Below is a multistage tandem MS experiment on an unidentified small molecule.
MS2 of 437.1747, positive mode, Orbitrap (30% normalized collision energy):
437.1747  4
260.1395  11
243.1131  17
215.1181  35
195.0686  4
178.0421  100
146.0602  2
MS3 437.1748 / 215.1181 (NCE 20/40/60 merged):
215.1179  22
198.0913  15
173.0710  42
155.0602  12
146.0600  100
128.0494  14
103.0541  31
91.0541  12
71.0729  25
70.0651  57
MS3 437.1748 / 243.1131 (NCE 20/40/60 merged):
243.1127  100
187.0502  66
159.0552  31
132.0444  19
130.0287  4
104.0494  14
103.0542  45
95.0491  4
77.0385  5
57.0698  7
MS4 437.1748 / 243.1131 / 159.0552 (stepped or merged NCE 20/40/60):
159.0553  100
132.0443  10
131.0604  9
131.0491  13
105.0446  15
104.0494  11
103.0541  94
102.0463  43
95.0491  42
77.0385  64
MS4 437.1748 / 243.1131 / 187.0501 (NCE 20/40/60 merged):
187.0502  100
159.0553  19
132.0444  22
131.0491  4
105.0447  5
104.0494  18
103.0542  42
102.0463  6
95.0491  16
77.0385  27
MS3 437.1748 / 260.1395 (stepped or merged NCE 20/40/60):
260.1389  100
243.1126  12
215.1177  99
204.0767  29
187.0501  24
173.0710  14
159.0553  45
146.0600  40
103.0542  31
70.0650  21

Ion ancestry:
C24H26ClN4O2+, minus C11H11ClN2O gives C13H15N2O+
C24H26ClN4O2+, minus C10H11ClN2 gives C14H15N2O2+, minus C5H8O gives C9H7N2O+
C24H26ClN4O2+, minus C10H11ClN2 gives C14H15N2O2+, minus C4H8 gives C10H7N2O2+
C24H26ClN4O2+, minus C10H8ClN gives C14H18N3O2+
Ionized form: [M+H]+. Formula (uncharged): C24H25ClN4O2. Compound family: Diazanaphthalenes / Benzodiazines. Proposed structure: C(C(C)C)n1nc(CC(=O)NCCc2c[nH]c3ccc(Cl)cc23)c2ccccc2c1=O.
